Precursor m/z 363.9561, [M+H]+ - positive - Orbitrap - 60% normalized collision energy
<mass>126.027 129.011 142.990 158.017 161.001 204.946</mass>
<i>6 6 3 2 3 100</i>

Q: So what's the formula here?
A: C11H8BrF2N3O2S
Q: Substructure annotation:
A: amide, aniline nitrogen, benzene ring, aryl fluoride, aryl bromide
Q: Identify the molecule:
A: 5-Amino-3-((4-bromo-2,6-difluorobenzyl)oxy)isothiazole-4-carboxamide
Q: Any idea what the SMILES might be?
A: NC(=O)c1c(OCc2c(F)cc(Br)cc2F)nsc1N
